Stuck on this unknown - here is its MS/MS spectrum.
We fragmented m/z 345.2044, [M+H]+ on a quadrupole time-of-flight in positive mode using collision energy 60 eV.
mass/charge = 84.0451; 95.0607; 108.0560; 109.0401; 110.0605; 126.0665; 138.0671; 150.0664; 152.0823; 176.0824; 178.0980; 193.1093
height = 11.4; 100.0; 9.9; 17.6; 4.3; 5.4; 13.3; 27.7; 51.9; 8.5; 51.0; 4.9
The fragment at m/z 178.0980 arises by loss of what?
C8H13N3O
Determine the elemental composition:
C17H24N6O2
What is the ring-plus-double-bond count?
9
Structure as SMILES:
CCOc1cc(C)nc(N2CCN(C(=O)C(C)n3cccn3)CC2)n1
